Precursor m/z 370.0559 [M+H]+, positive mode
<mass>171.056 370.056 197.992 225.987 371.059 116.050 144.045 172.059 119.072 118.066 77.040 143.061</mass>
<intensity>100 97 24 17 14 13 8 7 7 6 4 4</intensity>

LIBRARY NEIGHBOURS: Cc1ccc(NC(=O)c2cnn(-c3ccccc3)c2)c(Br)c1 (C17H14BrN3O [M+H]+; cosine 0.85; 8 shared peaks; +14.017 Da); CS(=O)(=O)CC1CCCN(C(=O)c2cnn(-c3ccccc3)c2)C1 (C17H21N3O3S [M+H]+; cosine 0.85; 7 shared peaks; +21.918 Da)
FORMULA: C18H16BrN3O
FRAGMENTS: 225.987 C9H9BrNO+; 197.992 C8H9BrN+; 171.056 C10H7N2O+; 144.045 C9H6NO+; 116.050 C8H6N+
GROUPS: amide, benzene ring, pyrazole, aryl bromide
SMILES: Cc1cc(Br)ccc1N(C)C(=O)c1cnn(-c2ccccc2)c1
INSTRUMENT: Bruker timsTOF Pro 2
COLLISION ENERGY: stepped 20/40/60 eV
CCS: 177.0
